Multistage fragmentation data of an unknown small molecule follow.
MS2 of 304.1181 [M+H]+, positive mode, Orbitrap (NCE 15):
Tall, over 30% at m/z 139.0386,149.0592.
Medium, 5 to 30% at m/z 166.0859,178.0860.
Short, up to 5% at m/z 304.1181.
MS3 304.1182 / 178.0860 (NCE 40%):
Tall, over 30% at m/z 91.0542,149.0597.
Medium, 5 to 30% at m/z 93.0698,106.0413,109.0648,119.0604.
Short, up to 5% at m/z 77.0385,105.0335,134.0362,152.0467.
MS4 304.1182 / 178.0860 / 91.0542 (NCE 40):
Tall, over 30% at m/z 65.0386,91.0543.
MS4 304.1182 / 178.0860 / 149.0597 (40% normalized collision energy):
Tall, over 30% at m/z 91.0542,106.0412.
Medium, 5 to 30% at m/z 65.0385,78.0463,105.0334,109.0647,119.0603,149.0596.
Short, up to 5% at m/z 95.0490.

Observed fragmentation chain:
C16H18NO5+, minus C6H6O3 gives C10H12NO2+, minus C3H5NO2 gives C7H7+
C16H18NO5+, minus C6H6O3 gives C10H12NO2+, minus CH3N gives C9H9O2+
- What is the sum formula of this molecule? C16H17NO5
- SMILES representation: COc1ccc(C)cc1C(=O)NCc1cc(C(=O)O)c(C)o1
